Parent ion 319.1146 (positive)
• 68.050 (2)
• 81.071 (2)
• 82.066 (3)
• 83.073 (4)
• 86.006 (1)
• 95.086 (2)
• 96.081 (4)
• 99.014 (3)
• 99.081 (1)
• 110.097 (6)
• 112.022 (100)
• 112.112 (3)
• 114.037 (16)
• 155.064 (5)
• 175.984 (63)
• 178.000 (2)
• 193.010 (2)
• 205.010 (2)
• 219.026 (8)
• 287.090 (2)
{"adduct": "[M+H]+", "formula": "C13H22N2O3S2", "precursor_ion": "C13H23N2O3S2+", "fragments": "219.026 C7H11N2O2S2+; 175.984 C5H6NO2S2+; 114.037 C5H8NS+; 112.022 C5H6NS+; 110.097 C7H12N+", "smiles": "CCc1ncc(S(=O)(=O)N2CCCC(C)(OC)CC2)s1", "instrument": "Bruker timsTOF Pro 2", "collision_energy": "40 eV", "ccs": "173.5"}
